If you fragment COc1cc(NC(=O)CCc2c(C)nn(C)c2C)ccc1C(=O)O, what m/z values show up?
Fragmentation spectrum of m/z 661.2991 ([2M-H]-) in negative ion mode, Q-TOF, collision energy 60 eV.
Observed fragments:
LARGE (30-100%): [122.061, 163.088, 286.157, 330.146]
MEDIUM (5-30%): [134.025, 178.015]
SMALL (0-5%): [166.052, 256.147]
